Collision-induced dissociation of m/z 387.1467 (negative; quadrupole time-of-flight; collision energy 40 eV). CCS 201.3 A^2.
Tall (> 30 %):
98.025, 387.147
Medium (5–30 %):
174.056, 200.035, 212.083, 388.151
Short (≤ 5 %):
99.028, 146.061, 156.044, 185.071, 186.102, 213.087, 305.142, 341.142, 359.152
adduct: [M-H]-
formula: C22H20N4O3
fragments: 359.152 C21H19N4O2-, 212.083 C12H10N3O-, 200.035 C11H6NO3-, 174.056 C10H8NO2-, 98.025 C4H4NO2-
rdbe: 15
smiles: c1(C)ccc(-n2nc(C)cc2NC(=O)c2cccc(N3C(=O)CCC3=O)c2)cc1
